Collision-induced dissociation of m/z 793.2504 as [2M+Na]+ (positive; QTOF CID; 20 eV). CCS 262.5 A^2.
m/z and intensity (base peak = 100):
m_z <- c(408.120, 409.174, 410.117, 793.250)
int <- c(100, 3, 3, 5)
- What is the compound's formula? C19H20ClN5O2
